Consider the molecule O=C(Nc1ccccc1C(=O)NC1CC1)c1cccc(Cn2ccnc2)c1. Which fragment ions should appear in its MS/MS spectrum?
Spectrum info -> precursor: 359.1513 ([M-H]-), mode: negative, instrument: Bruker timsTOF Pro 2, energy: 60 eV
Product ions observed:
{67.0304, 100} [C3H3N2-] | {118.0290, 8} [C7H4NO-] | {145.0403, 30} [C8H5N2O-] | {155.0624, 4} [C10H7N2-] | {156.0678, 12} | {157.0779, 32} [C10H9N2-] | {206.0649, 2} | {209.0849, 6} | {234.0802, 31} [C15H10N2O-] | {271.0912, 2} | {272.0839, 12} | {299.0935, 16} [C18H11N4O-] | {301.1089, 17} [C18H13N4O-]
CCS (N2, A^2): 193.0
